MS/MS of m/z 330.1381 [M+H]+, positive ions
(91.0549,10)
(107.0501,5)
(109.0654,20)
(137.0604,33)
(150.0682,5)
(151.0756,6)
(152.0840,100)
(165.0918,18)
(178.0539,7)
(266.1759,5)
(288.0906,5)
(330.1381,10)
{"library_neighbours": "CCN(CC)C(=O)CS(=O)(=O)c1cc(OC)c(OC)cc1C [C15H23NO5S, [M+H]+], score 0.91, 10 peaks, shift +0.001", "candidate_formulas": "C12H22ClF2N3O3 (-2.9 ppm), C15H23NO5S (+3.4 ppm), C15H24ClN3OS (-6.2 ppm), C11H17ClFN9 (+8.7 ppm); 42 CHNOPSFCl formulas within 10 ppm", "formula": "C15H23NO5S", "fragments": "288.0906 C12H18NO5S+; 178.0539 C6H12NO3S+; 152.0840 C9H12O2+; 151.0756 C9H11O2+; 150.0682 C9H10O2+; 137.0604 C8H9O2+; 109.0654 C7H9O+; 91.0549 C7H7+", "neutral_losses": "C3H6 (propene) to 288.0906", "smiles": "COc1cc(C)c(S(=O)(=O)CC(=O)N(C)C(C)C)cc1OC", "instrument": "Bruker timsTOF Pro 2", "collision_energy": "stepped 20/40/60 eV", "ccs": "176.5"}
